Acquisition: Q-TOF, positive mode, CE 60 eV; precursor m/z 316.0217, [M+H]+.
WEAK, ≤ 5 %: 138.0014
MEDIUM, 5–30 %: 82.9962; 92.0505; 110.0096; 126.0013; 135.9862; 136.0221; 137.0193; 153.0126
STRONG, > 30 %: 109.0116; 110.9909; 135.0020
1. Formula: C14H9N3O2S2
2. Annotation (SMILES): O=c1c2sccc2ncn1Cc1cc(-c2cccs2)on1
3. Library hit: 3-{[5-(thiophen-2-yl)-1,2-oxazol-3-yl]methyl}-3H,4H-thieno[3,2-d]pyrimidin-4-one
